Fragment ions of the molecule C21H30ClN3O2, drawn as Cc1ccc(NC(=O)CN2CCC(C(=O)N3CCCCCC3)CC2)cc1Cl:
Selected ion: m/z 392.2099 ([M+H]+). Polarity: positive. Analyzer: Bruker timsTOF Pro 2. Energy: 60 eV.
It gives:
strong (>30%): 96.081 124.076 194.154
medium (5-30%): 94.066 95.073 98.097 100.113 106.065 112.112 126.092 154.042 180.139 223.180
weak (<5%): 80.050 84.081 93.058 108.081
Ion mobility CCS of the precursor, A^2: 204.6
